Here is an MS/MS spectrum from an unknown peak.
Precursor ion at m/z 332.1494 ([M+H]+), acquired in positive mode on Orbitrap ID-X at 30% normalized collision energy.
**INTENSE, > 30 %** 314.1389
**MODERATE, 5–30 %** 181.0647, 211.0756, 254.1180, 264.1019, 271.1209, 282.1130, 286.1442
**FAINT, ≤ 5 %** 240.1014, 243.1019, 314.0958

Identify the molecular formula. C18H21NO5. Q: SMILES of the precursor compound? COC1C=CC23c4cc5c(cc4COC2(O)CN(C)C3C1)OCO5. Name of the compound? Tazettine. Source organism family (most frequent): Amaryllidaceae.
